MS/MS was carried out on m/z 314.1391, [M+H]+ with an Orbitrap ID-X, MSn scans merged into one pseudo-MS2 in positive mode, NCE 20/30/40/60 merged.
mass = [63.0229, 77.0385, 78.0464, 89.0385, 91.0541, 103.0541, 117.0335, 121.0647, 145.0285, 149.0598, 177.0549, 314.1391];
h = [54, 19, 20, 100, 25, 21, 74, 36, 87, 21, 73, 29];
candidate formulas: C10H21ClFN5O3 (+0.4 ppm), C18H19NO4 (+1.3 ppm), C13H22F3NO2S (-1.6 ppm), C13H20ClN5O2 (+4.1 ppm), C8H20FN7O3S (-4.5 ppm); 16 CHNOPSFCl formulas within 5 ppm
formula: C18H19NO4
diagnostic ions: 177.0549 = feruloyl acylium; 91.0541 = benzyl/tropylium; 77.0385 = phenyl
class: Benzenoids > Phenols > Methoxyphenols
smiles: COc1cc(C=CC(=O)NCCc2ccc(O)cc2)ccc1O
name: N-trans-Feruloyltyramine
reported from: Piper nigrum, Tinospora crispa, Capsicum annuum, Tribulus terrestris and 67 more
